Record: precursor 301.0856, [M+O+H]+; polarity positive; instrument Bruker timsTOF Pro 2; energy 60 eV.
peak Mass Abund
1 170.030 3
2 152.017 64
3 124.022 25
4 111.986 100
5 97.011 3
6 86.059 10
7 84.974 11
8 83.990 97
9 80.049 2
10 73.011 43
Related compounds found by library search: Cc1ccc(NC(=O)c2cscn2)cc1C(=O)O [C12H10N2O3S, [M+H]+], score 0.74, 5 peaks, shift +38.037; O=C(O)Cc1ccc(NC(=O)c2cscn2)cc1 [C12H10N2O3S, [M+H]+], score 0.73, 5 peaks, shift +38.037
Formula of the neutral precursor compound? C12H16N2O4S
Interpreted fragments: 152.017 C7H6NOS+, 124.022 C6H6NS+, 111.986 C4H2NOS+, 86.059 C4H8NO+, 83.990 C3H2NS+
m/z 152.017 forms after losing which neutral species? C5H11NO4
Annotated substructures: carboxylic acid, amide, morpholine, thiazole
Tentative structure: CC(C)c1nc(C(=O)N2CCOCC2C(=O)O)cs1
Molecule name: 4-[2-(propan-2-yl)-1,3-thiazole-4-carbonyl]morpholine-3-carboxylic acid
